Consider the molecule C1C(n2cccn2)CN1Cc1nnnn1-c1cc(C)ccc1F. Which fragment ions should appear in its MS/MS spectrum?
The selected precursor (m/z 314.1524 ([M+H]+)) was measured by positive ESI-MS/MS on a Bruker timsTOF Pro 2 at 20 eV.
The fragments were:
68.0497 71 C4H6N+
136.0875 100 C7H10N3+
163.0661 4
314.1544 3 C15H17FN7+
Collision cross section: 171.2
